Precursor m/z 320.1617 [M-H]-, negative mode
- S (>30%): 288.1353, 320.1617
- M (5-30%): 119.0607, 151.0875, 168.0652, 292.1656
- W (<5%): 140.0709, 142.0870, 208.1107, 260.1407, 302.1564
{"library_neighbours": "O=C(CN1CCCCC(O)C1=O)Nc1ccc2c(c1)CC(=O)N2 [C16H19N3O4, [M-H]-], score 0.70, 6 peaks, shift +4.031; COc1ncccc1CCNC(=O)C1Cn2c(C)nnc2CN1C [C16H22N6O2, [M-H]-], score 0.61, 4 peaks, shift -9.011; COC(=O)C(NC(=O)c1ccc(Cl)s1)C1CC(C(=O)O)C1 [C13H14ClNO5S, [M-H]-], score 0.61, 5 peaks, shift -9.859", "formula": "C16H23N3O4", "fragments": "292.1656 C15H22N3O3-, 288.1353 C15H18N3O3-, 260.1407 C14H18N3O2-, 168.0652 C8H10NO3-, 151.0875 C8H11N2O-, 119.0607 C7H7N2-", "neutral_losses": "CO (carbon monoxide) to 292.1656, CH4O (methanol) to 288.1353", "smiles": "COCCc1ccnc(NC(=O)CN2CCCCC(O)C2=O)c1", "instrument": "Bruker timsTOF Pro 2", "collision_energy": "20 eV", "ccs": "184.2"}
